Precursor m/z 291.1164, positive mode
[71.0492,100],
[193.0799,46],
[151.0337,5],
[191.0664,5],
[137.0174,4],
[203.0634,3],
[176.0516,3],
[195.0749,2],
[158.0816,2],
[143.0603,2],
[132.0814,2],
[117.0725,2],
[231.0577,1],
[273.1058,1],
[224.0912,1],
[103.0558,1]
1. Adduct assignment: [M+H]+
2. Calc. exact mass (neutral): 290.1089
3. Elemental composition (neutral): C15H18N2O2S
4. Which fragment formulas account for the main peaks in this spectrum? 193.0799 C10H13N2S+; 191.0664 C10H11N2S+; 151.0337 C7H7N2S+; 137.0174 C6H5N2S+; 71.0492 C4H7O+
5. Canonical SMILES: CC1CCc2c(sc(NC(=O)C3CCCO3)c2C#N)C1
6. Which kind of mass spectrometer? Bruker timsTOF Pro 2
7. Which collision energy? 40 eV
8. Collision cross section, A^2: 167.5
